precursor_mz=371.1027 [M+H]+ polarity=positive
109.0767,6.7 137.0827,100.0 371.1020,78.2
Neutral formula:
C17H15ClN6O2
Connectivity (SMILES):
Cc1cc(Cl)cc2cc(-c3noc(C4Cn5cnnc5CN4C)n3)oc12
Instrument:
Bruker timsTOF Pro 2
Which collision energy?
20 eV
Collision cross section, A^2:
193.4
